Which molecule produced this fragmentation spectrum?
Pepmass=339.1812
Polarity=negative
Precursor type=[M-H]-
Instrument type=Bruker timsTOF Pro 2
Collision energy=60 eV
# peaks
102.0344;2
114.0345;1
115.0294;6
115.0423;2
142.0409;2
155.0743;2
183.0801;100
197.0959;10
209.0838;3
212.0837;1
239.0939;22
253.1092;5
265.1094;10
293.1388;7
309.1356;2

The [M-H]- assignment implies a neutral mass of 339.1812 + 1.0073 = 340.1885 Da.
Exam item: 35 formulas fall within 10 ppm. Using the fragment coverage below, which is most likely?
C12H21FN10O +0.3 ppm, 99%
C15H20N10 +3.6 ppm, 98%
C19H24N4O2 -4.3 ppm, 100%
C19H24N4O2 explains the most fragment signal, so it is taken as the formula (-4.3 ppm, 10 rings plus double bonds).
Subformula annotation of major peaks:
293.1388 C17H17N4O-, loss of ethanol (C2H6O)
265.1094 C15H13N4O-, loss of C4H10O
253.1092 C14H13N4O-, loss of C5H10O
239.0939 C13H11N4O-, loss of C6H12O
209.0838 C12H9N4-, loss of C7H14O2
Substructures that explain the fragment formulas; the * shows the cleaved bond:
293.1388 *C1CCCN(C(=O)c2ccc(-c3nc(C4CC4)n[nH]3)cc2)C1
Note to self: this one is CCOC1CCCN(C(=O)c2ccc(-c3nc(C4CC4)n[nH]3)cc2)C1, C19H24N4O2.
